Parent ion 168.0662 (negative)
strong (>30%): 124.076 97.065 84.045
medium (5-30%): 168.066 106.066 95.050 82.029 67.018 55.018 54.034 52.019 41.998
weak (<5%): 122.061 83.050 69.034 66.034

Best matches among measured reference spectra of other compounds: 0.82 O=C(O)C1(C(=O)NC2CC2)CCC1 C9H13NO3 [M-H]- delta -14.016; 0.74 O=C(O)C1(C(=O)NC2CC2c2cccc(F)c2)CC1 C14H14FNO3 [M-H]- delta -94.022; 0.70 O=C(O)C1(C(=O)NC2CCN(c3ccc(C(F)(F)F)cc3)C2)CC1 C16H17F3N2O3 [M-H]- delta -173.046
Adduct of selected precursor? [M-H]-
Which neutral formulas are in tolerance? C6H13F2NS (-1.2 ppm), C8H11NO3 (-2.5 ppm)
Formula: C8H11NO3
Peak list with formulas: 124.076 C7H10NO-; 95.050 C6H7O-; 84.045 C4H6NO-; 82.029 C4H4NO-; 67.018 C4H3O-; 54.034 C3H4N-; 52.019 C3H2N-; 41.998 CNO-
2D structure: O=C(O)C1(C(=O)NC2CC2)CC1
Identify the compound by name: 1-(cyclopropylcarbamoyl)cyclopropane-1-carboxylic acid
Instrument: Orbitrap ID-X
Which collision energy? NCE 30%
